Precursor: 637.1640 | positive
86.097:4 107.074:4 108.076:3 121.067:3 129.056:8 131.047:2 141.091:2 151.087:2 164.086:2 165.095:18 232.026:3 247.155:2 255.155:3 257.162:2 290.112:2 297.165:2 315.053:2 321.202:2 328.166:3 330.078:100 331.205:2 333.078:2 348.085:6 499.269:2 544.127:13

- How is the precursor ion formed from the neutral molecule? [2M+Na]+
- Give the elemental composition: C15H17NO4S
- What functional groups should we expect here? methoxy, aniline nitrogen, sulfonamide, benzene ring
- Deduced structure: COc1ccc(OC)c(S(=O)(=O)Nc2ccccc2C)c1
- So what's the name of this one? 2,5-dimethoxy-N-(2-methylphenyl)benzene-1-sulfonamide
- Instrument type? Bruker timsTOF Pro 2
- CE: 60 eV
- CCS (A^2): 240.7
